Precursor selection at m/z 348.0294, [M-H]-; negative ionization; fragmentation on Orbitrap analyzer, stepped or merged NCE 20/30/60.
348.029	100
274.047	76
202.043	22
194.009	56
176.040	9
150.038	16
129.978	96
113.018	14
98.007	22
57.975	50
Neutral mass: 349.0377. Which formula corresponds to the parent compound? C15H15N3OS3. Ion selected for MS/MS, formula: C15H14N3OS3-. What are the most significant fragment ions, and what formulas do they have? 194.009 C9H8NS2-; 150.038 C8H8NS-; 129.978 C4H4NS2-; 98.007 C4H4NS-; 57.975 CNS-. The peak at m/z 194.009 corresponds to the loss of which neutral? C6H6N2OS. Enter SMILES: Cc1csc(SCC(=O)Nc2sc3c(c2C#N)CCCC3)n1.
